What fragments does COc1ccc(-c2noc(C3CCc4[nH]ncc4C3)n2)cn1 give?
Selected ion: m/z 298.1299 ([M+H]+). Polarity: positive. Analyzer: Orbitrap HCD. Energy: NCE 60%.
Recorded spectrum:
67.054, 65
80.037, 47
80.049, 107
81.044, 97
81.057, 99
94.065, 565
95.049, 90
104.049, 72
107.047, 82
118.052, 60
119.060, 115
121.039, 56
121.076, 1000
135.042, 876
135.055, 329
136.026, 226
136.050, 152
150.066, 797
151.050, 689
204.076, 177
